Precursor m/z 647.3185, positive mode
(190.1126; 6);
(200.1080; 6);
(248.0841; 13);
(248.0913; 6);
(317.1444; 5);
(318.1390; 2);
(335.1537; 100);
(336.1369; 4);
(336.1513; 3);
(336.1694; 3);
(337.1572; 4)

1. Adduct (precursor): [2M+Na]+
2. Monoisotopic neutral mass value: 312.1649
3. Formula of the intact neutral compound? C16H22F2N2O2
4. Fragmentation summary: 335.1537 C16H22F2N2NaO2+
5. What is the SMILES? C1N(Cc2cc(F)ccc2F)CCCC1(O)CC(=O)N(C)C
6. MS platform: Bruker timsTOF Pro 2
7. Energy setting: 60 eV
8. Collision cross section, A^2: 242.3
